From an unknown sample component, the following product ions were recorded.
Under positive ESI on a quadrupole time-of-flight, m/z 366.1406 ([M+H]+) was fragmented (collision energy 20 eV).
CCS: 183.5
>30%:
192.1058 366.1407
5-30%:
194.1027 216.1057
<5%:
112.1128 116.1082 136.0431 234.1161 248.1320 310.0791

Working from [M+H]+: M = 366.1406 - 1.0073 = 365.1333 Da.
91 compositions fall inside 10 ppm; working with C15H27NO5S2 (+0.7 ppm; RDBE 3).
Reading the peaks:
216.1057 C10H18NO2S+, loss of C5H10O3S
192.1058 C8H18NO2S+, loss of C7H10O3S
Portions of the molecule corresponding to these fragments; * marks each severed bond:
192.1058 *N(CCCC)C1CCS(=O)(=O)C1
Taken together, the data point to N-butyl-2-(cyclopentanesulfonyl)-N-(1,1-dioxo-1lambda6-thiolan-3-yl)acetamide (C15H27NO5S2; CCCCN(C(=O)CS(=O)(=O)C1CCCC1)C1CCS(=O)(=O)C1).
Caveat: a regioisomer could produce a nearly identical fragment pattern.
